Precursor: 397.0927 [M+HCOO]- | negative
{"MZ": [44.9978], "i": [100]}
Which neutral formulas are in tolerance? C20H16O6 (-0.5 ppm), C16H20F4S2 (+0.7 ppm), C14H17N4O5P (+2.4 ppm), C9H19ClF2N4O6 (-4.6 ppm); 58 CHNOPSFCl formulas within 5 ppm. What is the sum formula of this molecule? C20H16O6. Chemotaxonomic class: Benzenoids / Naphthalenes. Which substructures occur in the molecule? alcohol, benzene ring, epoxide. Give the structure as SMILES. C1=CC2(Oc3cccc4cccc(c34)O2)C23OC2(C(O)C=CC3O)C1O. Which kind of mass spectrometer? Orbitrap ID-X. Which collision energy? NCE 20%.
